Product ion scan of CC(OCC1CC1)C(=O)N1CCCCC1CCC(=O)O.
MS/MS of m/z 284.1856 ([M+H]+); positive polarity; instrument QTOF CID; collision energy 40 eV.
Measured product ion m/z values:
strong (>30%): 140.107 [C8H14NO+]
medium (5-30%): 123.081 [C8H11O+] 138.092 [C8H12NO+] 158.118 [C8H16NO2+]
weak (<5%): 81.070 [C6H9+] 95.086 [C7H11+] 122.097 [C8H12N+] 156.102 [C8H14NO2+]
